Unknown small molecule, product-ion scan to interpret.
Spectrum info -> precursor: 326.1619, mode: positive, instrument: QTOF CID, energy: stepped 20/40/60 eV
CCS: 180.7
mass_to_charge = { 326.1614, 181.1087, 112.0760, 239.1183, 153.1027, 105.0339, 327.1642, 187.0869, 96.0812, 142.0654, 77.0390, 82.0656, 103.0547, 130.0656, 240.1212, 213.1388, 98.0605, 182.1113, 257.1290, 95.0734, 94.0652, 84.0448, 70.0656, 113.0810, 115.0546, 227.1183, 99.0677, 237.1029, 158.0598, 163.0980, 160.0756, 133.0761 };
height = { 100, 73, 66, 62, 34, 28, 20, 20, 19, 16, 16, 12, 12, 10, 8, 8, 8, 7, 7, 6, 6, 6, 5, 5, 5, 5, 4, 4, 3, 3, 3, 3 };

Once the [M+H]+ adduct is accounted for, M = 326.1619 - 1.0073 = 325.1546 Da.
Note: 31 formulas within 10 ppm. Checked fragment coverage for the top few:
C14H20FN5O3 -1.2 ppm, 94%
C17H19N5O2 +2.3 ppm, 92%
C12H20ClN9 +4.9 ppm, 66%
C12H19F4N5O +6.3 ppm, 73%
C14H23N5O2S -8.1 ppm, 76%
Result: C17H19N5O2 (+2.3 ppm, RDBE 11). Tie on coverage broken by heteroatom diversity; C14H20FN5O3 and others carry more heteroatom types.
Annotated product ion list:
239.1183 C15H15N2O+, loss of C2H5N3O
187.0869 C11H11N2O+, loss of C6H9N3O
181.1087 C8H13N4O+, loss of C9H7NO
153.1027 C8H13N2O+, loss of C9H7N3O
112.0760 C6H10NO+, loss of C11H10N4O
The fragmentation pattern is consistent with OC1(Cn2ccnn2)CCN(Cc2cc(-c3ccccc3)on2)C1, formula C17H19N5O2.
